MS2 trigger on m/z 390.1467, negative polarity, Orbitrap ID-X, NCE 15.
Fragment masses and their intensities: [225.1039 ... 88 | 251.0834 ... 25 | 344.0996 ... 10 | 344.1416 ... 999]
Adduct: [M+HCOO]-
Formula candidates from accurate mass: C9H22F2N7O3P (-1.4 ppm), C21H19N3O2 (+2.2 ppm), C20H24ClNO2 (-3.1 ppm); 30 CHNOPSFCl formulas within 5 ppm
Give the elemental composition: C21H19N3O2
What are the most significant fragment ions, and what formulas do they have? 344.1416 C21H18N3O2-; 225.1039 C14H13N2O-
Compound: N-{4-[(anilinocarbonyl)amino]-2-methylphenyl}benzamide
Identify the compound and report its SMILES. Cc1cc(NC(=O)Nc2ccccc2)ccc1NC(=O)c1ccccc1
